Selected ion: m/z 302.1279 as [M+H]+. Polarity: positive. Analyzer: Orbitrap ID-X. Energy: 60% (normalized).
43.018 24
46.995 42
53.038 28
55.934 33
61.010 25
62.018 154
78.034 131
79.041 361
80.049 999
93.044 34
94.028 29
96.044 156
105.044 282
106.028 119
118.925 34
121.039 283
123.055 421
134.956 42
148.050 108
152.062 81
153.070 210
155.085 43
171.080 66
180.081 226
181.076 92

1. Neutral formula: C19H15N3O
2. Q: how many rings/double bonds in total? 14
3. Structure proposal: O=C(NN=Cc1ccc2c3c(cccc13)CC2)c1cccnc1
